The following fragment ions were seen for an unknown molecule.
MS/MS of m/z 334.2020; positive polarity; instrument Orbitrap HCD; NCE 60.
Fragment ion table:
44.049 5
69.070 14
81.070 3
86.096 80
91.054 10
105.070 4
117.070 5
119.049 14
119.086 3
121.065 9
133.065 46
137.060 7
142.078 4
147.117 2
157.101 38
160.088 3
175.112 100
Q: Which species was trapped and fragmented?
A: [M+H]+
Q: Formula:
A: C19H27NO4
Q: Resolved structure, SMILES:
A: CCC(C)C(NC(=O)Cc1ccc2c(c1)CCC(C)(C)O2)C(=O)O
